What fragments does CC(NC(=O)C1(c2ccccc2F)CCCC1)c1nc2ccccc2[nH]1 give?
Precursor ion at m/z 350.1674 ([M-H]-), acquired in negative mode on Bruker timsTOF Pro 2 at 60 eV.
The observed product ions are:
286.1002 | 2 <C18H12N3O->
186.0929 | 89 <C12H12NO->
168.0820 | 7 <C12H10N->
166.0655 | 3 <C12H8N->
159.0812 | 5 <C11H11O->
158.0604 | 11 <C10H8NO->
157.0544 | 3 <C10H7NO->
144.0466 | 2 <C9H6NO->
143.0618 | 100 <C9H7N2->
141.0444 | 3 <C9H5N2->
132.0450 | 17 <C8H6NO->
131.0370 | 10 <C8H5NO->
117.0463 | 23 <C7H5N2->
